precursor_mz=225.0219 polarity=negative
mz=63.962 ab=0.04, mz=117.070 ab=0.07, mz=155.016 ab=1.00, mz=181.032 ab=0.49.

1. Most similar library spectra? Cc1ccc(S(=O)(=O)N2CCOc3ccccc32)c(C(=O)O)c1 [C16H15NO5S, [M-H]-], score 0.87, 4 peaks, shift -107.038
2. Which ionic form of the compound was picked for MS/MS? [M-H]-
3. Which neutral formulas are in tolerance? C5H11ClN4O2S (+0.2 ppm), C7H8F2O6 (+1.2 ppm), C8H12F2OS2 (-2.6 ppm), C10H10O4S (-3.6 ppm); 8 CHNOPSFCl formulas within 5 ppm
4. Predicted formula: C10H10O4S
5. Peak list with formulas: 181.032 C9H9O2S-; 155.016 C7H7O2S-; 117.070 C9H9-; 63.962 O2S-
6. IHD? 6
7. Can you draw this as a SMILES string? S1(=O)(=O)c2ccc(C)cc2CC1C(=O)O
8. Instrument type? Orbitrap ID-X
9. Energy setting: NCE 30
